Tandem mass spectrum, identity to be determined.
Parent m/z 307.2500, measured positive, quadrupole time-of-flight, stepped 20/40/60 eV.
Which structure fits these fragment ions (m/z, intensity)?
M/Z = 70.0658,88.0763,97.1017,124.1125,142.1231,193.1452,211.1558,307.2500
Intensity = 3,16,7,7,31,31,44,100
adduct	[M+H]+
formula	C17H30N4O
smiles	CC1CCCCC1OCCN1CCCC(Cn2cncn2)C1
